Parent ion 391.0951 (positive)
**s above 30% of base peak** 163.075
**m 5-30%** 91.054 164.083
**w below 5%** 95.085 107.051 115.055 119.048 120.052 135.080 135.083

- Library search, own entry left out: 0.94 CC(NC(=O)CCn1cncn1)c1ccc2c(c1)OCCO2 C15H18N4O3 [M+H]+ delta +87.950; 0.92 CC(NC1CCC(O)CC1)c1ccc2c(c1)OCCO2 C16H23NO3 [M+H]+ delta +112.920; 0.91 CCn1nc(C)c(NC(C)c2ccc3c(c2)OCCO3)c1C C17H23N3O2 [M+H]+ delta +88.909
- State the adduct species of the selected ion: [M+NH4]+
- MONOISOTOPIC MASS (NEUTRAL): 373.0596
- Which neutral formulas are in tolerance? C12H21Cl2N3O4S (-4.6 ppm), C16H14F3NO4S (+4.6 ppm), C19H11N5O2S (-5.6 ppm); 144 CHNOPSFCl formulas within 10 ppm
- Give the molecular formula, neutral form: C16H14F3NO4S
- Precursor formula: C16H18F3N2O4S+
- What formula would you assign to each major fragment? 164.083 C10H12O2+, 163.075 C10H11O2+, 91.054 C7H7+
- Give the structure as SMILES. CC(NS(=O)(=O)c1ccc(F)c(F)c1F)c1ccc2c(c1)OCCO2
- Instrument: Bruker timsTOF Pro 2
- Energy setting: 40 eV
- CCS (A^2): 186.2
